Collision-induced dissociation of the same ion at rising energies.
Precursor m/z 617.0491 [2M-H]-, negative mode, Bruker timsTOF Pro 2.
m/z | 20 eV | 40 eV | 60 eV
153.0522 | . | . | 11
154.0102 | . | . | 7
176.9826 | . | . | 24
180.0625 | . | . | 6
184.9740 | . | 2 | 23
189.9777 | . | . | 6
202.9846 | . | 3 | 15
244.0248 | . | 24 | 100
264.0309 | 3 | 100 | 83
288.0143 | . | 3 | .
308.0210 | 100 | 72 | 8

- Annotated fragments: 264.0309 C10H9F3NO2S-; 244.0248 C10H8F2NO2S-; 176.9826 C6H3F2O2S-
- Identify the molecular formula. C11H10F3NO4S
- Propose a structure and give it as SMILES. c1(S(=O)(=O)N2CCC(C(=O)O)C2)ccc(F)c(F)c1F
